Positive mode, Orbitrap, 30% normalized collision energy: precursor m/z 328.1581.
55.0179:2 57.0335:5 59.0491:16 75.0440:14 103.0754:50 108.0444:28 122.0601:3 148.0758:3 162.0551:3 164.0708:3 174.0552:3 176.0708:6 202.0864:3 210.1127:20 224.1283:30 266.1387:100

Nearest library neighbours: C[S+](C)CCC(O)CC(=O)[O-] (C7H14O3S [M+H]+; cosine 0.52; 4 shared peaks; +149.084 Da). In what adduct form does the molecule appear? [M]+. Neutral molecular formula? C16H26NO4S+. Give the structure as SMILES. CCOCC(O)COc1ccc(NC(=O)CC[S+](C)C)cc1. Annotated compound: Suplatast.
